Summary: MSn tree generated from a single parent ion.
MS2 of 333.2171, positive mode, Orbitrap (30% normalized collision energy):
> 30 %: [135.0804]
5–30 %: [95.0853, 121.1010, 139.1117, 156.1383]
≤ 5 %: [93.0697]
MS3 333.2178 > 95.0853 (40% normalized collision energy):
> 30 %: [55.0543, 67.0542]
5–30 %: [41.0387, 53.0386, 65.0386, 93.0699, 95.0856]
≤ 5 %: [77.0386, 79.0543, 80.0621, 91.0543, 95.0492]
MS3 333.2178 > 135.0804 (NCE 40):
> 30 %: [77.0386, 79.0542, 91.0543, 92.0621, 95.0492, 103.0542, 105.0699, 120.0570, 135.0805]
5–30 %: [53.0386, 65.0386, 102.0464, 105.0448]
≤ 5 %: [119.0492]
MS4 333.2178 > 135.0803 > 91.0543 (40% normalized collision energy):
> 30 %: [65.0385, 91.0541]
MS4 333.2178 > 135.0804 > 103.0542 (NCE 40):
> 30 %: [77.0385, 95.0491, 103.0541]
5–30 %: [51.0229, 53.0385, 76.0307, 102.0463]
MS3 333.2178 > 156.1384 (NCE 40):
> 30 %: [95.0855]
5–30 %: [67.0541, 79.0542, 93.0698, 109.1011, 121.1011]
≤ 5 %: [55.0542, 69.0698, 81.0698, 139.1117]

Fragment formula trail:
C19H29N2O3+ -(C12H18N2O3)-> C7H11+
C19H29N2O3+ -(C10H18N2O2)-> C9H11O+ -(C2H4O)-> C7H7+
C19H29N2O3+ -(C10H18N2O2)-> C9H11O+ -(CH4O)-> C8H7+
C19H29N2O3+ -(C10H11NO2)-> C9H18NO+
By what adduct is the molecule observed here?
[M+H]+
Which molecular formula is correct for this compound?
C19H28N2O3
Write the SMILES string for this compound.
COc1cc(CNC(=O)NC2CCCC23CCOCC3)ccc1C
